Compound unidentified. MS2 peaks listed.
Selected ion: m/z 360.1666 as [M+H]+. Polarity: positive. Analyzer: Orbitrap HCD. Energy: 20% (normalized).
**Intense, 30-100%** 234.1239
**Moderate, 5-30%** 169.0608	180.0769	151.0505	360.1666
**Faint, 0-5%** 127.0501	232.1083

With [M+H]+ as the ion type, we get M = 360.1666 - 1.0073 = 359.1593.
Within 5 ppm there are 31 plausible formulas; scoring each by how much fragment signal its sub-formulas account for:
C17H21N5O4 -0.1 ppm, 100%
C12H22ClN9O2 +2.3 ppm, 99%
C11H22N9O3P +2.8 ppm, 100%
Parsimony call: C17H21N5O4 (-0.1 ppm, RDBE 10) beats C11H22N9O3P, which covers the fragments equally but needs more heteroatom kinds.
Subformula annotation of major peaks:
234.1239 C12H16N3O2+, loss of C5H6N2O2
180.0769 C8H10N3O2+, loss of C9H12N2O2
151.0505 C7H7N2O2+, loss of C10H15N3O2
Suggested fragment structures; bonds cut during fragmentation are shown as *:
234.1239 *C1CCN(C(=O)c2cc3n(n2)CCCO3)CC1
151.0505 *C(=O)c1cc2n(n1)CCCO2
Annotation: COc1cnc(OC2CCN(C(=O)c3cc4n(n3)CCCO4)CC2)nc1, C17H21N5O4
